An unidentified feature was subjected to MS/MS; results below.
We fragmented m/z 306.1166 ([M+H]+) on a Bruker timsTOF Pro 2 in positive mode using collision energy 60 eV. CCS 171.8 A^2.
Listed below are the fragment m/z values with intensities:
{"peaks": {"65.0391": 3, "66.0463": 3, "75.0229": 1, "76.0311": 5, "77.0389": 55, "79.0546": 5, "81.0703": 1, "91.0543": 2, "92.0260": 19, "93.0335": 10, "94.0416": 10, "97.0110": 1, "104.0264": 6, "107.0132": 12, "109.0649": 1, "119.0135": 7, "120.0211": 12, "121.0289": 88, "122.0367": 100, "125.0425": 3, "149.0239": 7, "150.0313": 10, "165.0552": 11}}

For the [M+H]+ case the neutral comes to 306.1166 - 1.0073 = 305.1093 Da.
Accurate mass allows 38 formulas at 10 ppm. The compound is C16H19NO3S (+2.5 ppm, 8 rings plus double bonds).
Formulas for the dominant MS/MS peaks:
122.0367 C7H6O2+, loss of C9H14NOS
121.0289 C7H5O2+, loss of C9H15NOS
120.0211 C7H4O2+, loss of C9H16NOS
92.0260 C6H4O+, loss of C10H16NO2S
77.0389 C6H5+, loss of C10H15NO3S; phenyl
Compound: COc1cccc(C(=O)Nc2sc(C)c(C)c2C)c1OC; Formula: C16H19NO3S
